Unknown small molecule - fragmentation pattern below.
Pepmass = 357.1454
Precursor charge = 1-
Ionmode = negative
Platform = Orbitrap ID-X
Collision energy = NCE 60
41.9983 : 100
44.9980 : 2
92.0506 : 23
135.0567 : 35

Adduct [M+HCOO]- -> M = 357.1454 - 44.9982 = 312.1472 Da
Filtering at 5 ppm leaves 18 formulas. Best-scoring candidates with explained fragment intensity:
C16H22F2N2S +0.1 ppm, 100%
C18H20N2O3 -0.6 ppm, 100%
C13H21ClN6O +2.1 ppm, 100%
Tied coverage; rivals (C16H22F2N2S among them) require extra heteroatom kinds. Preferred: C18H20N2O3, -0.6 ppm, RDBE 10.
Interpreting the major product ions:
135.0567 C7H7N2O-, loss of C12H14O4
92.0506 C6H6N-, loss of C13H15NO5
41.9983 CNO-, loss of C18H21NO4; cyanate
Output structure Cc1ncc(C(=O)O)cc1C(=O)NCc1ccc(C(C)C)cc1, formula C18H20N2O3.
